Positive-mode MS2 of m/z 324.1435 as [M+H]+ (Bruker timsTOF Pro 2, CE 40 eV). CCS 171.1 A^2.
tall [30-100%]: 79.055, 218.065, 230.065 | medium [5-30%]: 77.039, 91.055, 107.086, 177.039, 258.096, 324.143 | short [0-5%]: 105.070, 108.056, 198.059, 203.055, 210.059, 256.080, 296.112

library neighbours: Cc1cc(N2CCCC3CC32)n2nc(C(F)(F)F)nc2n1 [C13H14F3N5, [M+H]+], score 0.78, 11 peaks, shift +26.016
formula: C15H16F3N5
groups: pyrimidine, trifluoromethyl
smiles: Cc1cc(N2CC3C4CCC(C4)C32)n2nc(C(F)(F)F)nc2n1
